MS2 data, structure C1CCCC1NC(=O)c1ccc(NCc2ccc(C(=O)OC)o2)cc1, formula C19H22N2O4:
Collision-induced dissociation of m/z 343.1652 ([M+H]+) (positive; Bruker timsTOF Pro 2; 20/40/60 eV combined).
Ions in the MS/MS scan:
    [79.018, 13] <C5H3O+>
    [83.050, 5] <C5H7O+>
    [106.066, 9] <C7H8N+>
    [111.044, 30] <C6H7O2+>
    [120.045, 4] <C7H6NO+>
    [124.040, 6] <C6H6NO2+>
    [139.039, 100] <C7H7O3+>
    [172.076, 4] <C11H10NO+>
    [232.097, 3] <C13H14NO3+>
    [243.077, 4] <C13H11N2O3+>
    [258.076, 86] <C14H12NO4+>
    [311.140, 4] <C18H19N2O3+>
    [343.166, 85] <C19H23N2O4+>
